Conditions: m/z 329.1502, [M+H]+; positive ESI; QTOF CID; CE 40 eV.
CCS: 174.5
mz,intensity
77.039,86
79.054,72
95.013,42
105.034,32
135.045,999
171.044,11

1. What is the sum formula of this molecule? C18H20N2O4
2. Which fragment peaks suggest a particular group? 77.039 = phenyl
3. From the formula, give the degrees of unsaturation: 10
4. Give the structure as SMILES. c1cc(CNC2CCN(C(=O)c3ccoc3)CC2)c2c(c1)OCO2
